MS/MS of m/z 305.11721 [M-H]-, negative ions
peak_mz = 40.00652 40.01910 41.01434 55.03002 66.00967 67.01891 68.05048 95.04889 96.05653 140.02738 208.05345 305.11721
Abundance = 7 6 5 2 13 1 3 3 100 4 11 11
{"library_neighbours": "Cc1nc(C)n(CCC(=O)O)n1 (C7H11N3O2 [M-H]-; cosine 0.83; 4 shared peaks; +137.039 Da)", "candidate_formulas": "C15H19ClN4O (-0.8 ppm), C8H18F4N6S (-1.6 ppm), C12H19F5O3 (-3.1 ppm), C14H23ClO5 (+3.5 ppm); 21 CHNOPSFCl formulas within 5 ppm", "formula": "C15H19ClN4O", "precursor_ion": "C15H18ClN4O-", "smiles": "Cc1nc(C)n(C(C)CC(=O)Nc2cc(Cl)ccc2C)n1", "instrument": "Orbitrap ID-X, MSn scans merged into one pseudo-MS2", "collision_energy": "merged NCE 20/30/40/60"}
